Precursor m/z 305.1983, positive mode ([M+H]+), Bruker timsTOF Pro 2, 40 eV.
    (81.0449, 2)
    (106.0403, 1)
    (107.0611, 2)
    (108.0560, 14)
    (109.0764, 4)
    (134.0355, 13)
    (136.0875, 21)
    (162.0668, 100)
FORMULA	C16H24N4O2
GROUPS	urea; pyrimidine
SMILES	CC1(C)CC(NC(=O)Nc2cnc(C3CC3)nc2)C(C)(C)O1
